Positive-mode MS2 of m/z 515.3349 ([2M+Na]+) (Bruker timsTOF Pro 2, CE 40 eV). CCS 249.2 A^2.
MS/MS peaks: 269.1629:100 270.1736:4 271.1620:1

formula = C15H22N2O
